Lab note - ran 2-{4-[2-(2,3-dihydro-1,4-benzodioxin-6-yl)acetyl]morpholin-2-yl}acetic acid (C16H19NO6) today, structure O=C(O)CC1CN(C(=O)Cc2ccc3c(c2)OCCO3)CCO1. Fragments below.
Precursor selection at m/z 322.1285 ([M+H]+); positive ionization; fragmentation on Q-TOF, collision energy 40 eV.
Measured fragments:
85.029 (22, C4H5O2+), 86.061 (76, C4H8NO+), 121.065 (34, C8H9O+), 123.045 (53, C7H7O2+), 128.071 (104, C6H10NO2+), 146.082 (24, C6H12NO3+), 149.060 (999, C9H9O2+)
